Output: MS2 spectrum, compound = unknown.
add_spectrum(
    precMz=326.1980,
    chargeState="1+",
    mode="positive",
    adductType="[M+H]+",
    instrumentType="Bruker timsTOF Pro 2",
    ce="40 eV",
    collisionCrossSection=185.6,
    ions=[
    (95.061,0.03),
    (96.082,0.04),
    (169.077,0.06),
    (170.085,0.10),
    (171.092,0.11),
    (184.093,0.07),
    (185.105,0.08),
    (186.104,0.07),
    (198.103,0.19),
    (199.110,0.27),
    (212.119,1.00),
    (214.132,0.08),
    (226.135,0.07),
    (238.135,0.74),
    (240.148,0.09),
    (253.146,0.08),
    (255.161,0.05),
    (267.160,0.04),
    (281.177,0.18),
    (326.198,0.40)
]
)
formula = C18H23N5O
smiles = CC(C(N)=O)N1CCN(c2ccnc(Cc3ccccc3)n2)CC1
